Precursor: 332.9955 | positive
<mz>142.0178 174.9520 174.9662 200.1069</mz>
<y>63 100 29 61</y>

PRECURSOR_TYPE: [M+Na]+
What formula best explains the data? C11H11BrN4O2
Which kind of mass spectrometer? Orbitrap ID-X
Energy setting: NCE 60%
